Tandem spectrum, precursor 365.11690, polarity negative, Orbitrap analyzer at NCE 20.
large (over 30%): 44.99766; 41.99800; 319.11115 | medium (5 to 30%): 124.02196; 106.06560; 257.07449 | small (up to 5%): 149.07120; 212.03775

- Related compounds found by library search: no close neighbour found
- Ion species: [M+HCOO]-
- neutral_monoisotopic_mass: 320.1195
- Identify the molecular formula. C16H20N2O3S
- Can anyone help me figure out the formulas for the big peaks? 319.11115 C16H19N2O3S-; 124.02196 C6H6NS-; 41.99800 CNO-
- Characteristic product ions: 41.99800 = cyanate
- In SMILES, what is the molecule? C(NC(=O)Nc1ccccc1C)C(OCCO)c1cccs1
